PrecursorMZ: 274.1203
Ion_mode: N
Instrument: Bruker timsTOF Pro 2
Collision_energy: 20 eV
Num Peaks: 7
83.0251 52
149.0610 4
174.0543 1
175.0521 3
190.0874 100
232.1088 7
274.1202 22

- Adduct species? [M-H]-
- Which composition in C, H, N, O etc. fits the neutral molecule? C14H17N3O3
- Fragment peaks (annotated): 232.1088 C12H14N3O2-, 190.0874 C11H12NO2-, 83.0251 C3H3N2O-
- Which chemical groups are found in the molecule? amide; phenol; benzene ring
- Which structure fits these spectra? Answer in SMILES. Cc1nc(C(C)(C)NC(=O)c2ccc(C)c(O)c2)no1
